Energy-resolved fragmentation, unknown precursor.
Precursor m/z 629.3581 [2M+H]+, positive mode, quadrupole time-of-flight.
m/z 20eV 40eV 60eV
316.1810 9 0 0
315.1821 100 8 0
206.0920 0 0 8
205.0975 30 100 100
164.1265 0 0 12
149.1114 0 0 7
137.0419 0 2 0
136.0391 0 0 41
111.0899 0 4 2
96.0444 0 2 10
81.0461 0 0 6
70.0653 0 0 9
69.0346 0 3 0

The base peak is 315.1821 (C17H23N4O2+) when the collision energy is low and 205.0975 (C11H13N2O2+) when it is high.
{"formula": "C17H22N4O2", "smiles": "C1CC1c1cc(C(=O)N2CCCC2c2c(C)nn(C)c2C)no1"}
